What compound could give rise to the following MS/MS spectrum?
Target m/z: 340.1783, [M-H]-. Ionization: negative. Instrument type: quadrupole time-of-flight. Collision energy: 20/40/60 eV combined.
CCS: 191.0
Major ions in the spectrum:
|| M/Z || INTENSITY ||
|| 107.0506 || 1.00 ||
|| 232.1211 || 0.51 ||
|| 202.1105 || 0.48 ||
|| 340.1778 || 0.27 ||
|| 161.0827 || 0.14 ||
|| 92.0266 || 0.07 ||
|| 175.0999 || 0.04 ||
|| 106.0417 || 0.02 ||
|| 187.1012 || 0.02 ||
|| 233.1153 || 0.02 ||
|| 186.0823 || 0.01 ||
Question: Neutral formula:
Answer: C18H23N5O2
Question: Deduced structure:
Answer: Cc1cccc(OCC(O)CNc2cc(C(C)C)nc3ncnn23)c1
Question: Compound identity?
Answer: 1-(3-methylphenoxy)-3-{[5-(propan-2-yl)-[1,2,4]triazolo[1,5-a]pyrimidin-7-yl]amino}propan-2-ol
